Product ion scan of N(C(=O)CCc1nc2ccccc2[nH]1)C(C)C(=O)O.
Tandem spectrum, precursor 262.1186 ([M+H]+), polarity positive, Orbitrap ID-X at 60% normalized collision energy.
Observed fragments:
tall [>30%]	131.0602; 145.0759
medium [5-30%]	92.0492; 173.0712
short [<5%]	104.0492
